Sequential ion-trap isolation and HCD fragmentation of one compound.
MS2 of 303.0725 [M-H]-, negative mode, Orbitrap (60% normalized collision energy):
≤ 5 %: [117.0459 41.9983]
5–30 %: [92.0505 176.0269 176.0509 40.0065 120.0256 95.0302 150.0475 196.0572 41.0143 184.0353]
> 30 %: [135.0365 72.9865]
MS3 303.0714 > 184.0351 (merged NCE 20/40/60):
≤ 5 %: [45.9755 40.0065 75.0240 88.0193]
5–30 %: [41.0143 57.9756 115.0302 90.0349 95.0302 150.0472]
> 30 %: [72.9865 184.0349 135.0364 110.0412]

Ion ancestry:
C14H12FN4OS- -(C7H5NO)-> C7H7FN3S-
1. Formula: C14H13FN4OS
2. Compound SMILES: O=C(NNC(=S)Nc1ccc(F)cc1)Nc1ccccc1
